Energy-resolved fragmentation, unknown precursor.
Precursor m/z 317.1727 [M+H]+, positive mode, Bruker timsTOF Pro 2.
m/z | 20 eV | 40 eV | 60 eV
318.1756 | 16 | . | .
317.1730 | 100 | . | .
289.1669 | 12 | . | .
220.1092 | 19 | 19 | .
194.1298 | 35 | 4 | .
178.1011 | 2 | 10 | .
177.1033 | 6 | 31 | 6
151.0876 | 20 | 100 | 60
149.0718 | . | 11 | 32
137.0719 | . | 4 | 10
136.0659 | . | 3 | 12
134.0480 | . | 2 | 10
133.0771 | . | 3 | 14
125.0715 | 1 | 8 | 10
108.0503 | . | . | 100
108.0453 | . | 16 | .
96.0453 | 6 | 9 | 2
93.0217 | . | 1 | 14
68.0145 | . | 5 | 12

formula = C15H20N6O2
smiles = c1cnc(N2CCN(C(=O)c3cnnn3CC)CC2)cc1OC
